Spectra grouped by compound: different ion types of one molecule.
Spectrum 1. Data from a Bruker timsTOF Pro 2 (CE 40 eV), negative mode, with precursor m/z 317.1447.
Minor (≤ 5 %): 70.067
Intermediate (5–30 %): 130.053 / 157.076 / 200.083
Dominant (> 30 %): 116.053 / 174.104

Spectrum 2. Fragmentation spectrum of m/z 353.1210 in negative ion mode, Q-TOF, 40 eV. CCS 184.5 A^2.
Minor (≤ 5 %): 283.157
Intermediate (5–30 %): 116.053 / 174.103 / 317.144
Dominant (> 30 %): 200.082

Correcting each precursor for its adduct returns 318.1520 from 317.1447 as [M-H]-; 318.1516 from 353.1210 as [M+Cl]-.
FORMULA: C16H22N4OS
FRAGMENTS: from the [M+Cl]- precursor, 317.144 C16H21N4OS-, 200.082 C11H10N3O-, 174.103 C10H12N3-, 116.053 C5H10NS-
SMILES: C1CSCCN(C(=O)NCCCc2nc3ccccc3[nH]2)C1
